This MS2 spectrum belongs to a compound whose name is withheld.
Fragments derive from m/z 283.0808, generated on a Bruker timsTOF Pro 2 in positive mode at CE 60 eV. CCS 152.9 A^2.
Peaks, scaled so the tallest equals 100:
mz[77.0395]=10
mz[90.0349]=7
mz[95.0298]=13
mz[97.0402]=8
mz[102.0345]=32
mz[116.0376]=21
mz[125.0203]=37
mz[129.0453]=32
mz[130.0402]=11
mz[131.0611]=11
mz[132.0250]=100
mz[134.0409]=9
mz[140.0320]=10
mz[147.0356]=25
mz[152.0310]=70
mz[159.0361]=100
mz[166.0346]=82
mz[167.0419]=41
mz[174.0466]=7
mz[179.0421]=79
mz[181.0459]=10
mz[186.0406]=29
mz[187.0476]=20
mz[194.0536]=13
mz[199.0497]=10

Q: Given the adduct [M+H]+, what is the neutral mass? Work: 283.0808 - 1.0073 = 282.0735 Da.
Within 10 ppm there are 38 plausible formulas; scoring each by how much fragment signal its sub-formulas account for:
C12H9F3N4O +2.4 ppm, 100%
C8H11N8O2P -2.6 ppm, 94%
C7H12F2N6O2S +8.8 ppm, 95%
The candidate C12H9F3N4O wins on explained fragment intensity; error +2.4 ppm, RDBE 9.
What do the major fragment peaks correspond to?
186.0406 C8H5F3N2+, loss of C4H5N2O
179.0421 C9H5F2N2+, loss of C3H5FN2O
167.0419 C8H5F2N2+, loss of C4H5FN2O
152.0310 C8H4F2N+, loss of C4H6FN3O
129.0453 C8H5N2+, loss of C4H5F3N2O
Fragment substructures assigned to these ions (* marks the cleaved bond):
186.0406 *n1c(C(F)(F)F)nc2ccccc21
129.0453 *Cn1c(*)nc2ccccc21
The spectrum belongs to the C12H9F3N4O compound Cc1nc(Cn2c(C(F)(F)F)nc3ccccc32)no1.
